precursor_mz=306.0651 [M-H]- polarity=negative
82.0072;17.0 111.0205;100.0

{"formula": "C14H14ClN3O3", "precursor_ion": "C14H13ClN3O3-", "fragments": "111.0205 C4H3N2O2-", "groups": "amide; benzene ring; aryl chloride", "smiles": "Cc1ccc(NC(=O)CCn2[nH]c(=O)ccc2=O)cc1Cl", "instrument": "Bruker timsTOF Pro 2", "collision_energy": "60 eV", "ccs": "170.0"}
